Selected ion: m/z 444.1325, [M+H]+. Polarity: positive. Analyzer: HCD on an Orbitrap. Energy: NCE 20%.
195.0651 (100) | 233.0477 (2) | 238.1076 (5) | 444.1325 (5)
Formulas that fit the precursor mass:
C13H24ClFN7O5P (+0.7 ppm), C22H22ClN3O5 (+1.0 ppm), C16H14F5N9O (+2.4 ppm), C26H19F2N3S (-3.5 ppm); 125 CHNOPSFCl formulas within 5 ppm
Neutral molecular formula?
C22H22ClN3O5
What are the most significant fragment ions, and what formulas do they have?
238.1076 C12H16NO4+; 195.0651 C10H11O4+
Propose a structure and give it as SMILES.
COc1cc(C(=O)NCCn2nc(-c3ccc(Cl)cc3)ccc2=O)cc(OC)c1OC
